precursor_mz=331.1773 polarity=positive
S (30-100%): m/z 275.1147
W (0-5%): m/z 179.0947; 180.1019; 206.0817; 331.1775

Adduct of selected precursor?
[M+H]+
Candidate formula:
C17H22N4O3
Major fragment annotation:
275.1147 C13H15N4O3+
Losses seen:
C4H8 (butene) to 275.1147
Assigned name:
4-(1-tert-butyl-1H-1,2,4-triazole-3-carbonyl)-6-methoxy-2-methyl-3,4-dihydro-2H-1,4-benzoxazine
Which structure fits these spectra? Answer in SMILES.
COc1ccc2c(c1)N(C(=O)c1ncn(C(C)(C)C)n1)CC(C)O2
MS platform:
Bruker timsTOF Pro 2
Which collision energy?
20 eV
CCS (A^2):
179.5
